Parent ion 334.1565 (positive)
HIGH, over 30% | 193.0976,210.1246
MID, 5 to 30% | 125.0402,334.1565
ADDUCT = [M+H]+
FORMULA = C17H20FN3O3
FRAGMENTS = 193.0976 C10H13N2O2+; 125.0402 C7H6FO+
SMILES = Cc1nc(C(C)(C)C)[nH]c(=O)c1C(=O)NCc1ccc(O)c(F)c1
INSTRUMENT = Bruker timsTOF Pro 2
COLLISION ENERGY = 20 eV
CCS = 185.5
